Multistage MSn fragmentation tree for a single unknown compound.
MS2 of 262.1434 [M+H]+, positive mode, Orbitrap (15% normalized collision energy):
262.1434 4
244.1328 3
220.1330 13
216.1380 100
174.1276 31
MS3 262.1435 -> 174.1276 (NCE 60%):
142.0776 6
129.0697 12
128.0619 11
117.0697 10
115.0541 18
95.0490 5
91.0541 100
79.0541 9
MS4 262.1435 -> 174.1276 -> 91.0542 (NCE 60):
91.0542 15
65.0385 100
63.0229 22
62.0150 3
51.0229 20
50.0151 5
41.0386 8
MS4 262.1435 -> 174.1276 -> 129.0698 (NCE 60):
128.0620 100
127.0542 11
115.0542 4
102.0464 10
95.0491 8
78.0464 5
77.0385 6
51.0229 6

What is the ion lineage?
C15H20NO3+ -(C3H4O3)-> C12H16N+ -(C5H9N)-> C7H7+
C15H20NO3+ -(C3H4O3)-> C12H16N+ -(C2H7N)-> C10H9+
Formula	C15H19NO3
Smiles	CC(=O)NC1(C(=O)O)CCC(c2ccccc2)CC1
